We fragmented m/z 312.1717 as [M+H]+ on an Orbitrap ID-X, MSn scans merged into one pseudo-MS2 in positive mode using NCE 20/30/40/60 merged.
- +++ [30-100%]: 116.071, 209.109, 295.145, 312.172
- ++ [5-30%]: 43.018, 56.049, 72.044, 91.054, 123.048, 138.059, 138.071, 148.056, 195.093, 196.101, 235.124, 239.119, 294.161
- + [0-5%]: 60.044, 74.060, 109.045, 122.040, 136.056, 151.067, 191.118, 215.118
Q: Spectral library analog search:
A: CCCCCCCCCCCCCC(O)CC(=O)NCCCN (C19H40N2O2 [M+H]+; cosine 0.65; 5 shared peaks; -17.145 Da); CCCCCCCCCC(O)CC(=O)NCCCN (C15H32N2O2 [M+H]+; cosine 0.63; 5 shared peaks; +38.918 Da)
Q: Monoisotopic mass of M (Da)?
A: 311.1645
Q: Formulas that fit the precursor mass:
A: C15H22FN3O3 (-0.3 ppm), C16H26NO3P (-2.0 ppm), C10H23ClFN7O (+2.4 ppm), C17H26ClNO2 (-2.5 ppm), C10H26ClN7S (-4.7 ppm); 13 CHNOPSFCl formulas within 5 ppm
Q: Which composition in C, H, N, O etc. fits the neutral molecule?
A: C15H22FN3O3
Q: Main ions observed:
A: 295.145 C15H20FN2O3+, 294.161 C15H21FN3O2+, 235.124 C13H16FN2O+, 209.109 C11H14FN2O+, 148.056 C9H7FN+, 138.071 C8H9FN+, 116.071 C5H10NO2+, 56.049 C3H6N+
Q: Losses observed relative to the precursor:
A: H3N (ammonia) to 295.145, H2O (water) to 294.161
Q: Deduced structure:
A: CC(=O)N(CC(O)CN)c1ccc(N2CCOCC2)c(F)c1
Q: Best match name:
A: BL6BV7F8EG
